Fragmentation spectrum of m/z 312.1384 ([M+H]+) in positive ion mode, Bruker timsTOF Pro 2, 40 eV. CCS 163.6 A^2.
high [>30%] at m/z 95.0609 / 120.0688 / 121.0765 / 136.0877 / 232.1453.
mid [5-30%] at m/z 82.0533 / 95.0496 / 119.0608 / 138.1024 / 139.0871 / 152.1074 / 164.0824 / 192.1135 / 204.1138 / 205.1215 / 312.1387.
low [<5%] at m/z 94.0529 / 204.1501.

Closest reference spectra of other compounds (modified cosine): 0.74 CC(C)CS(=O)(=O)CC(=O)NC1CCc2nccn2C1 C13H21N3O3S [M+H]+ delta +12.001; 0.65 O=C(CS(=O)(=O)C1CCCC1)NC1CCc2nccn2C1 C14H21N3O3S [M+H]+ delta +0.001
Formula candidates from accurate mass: C14H18F5NO (+0.9 ppm), C14H21N3O3S (+2.4 ppm), C15H22NO4P (+8.0 ppm); 33 CHNOPSFCl formulas within 10 ppm
Molecular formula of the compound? C14H21N3O3S
Elucidated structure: CS(=O)(=O)C1(C(=O)NC2CCc3nccn3C2)CCCC1
